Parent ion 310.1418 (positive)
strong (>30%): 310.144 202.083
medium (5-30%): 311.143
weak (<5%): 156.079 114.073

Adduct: [M+Na]+
Formula: C17H21NO3
Smiles: O=C(O)CN(CCc1ccccc1)C(=O)C1CC=CCC1
Instrument: Bruker timsTOF Pro 2
Collision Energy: 20 eV
Ccs: 171.1
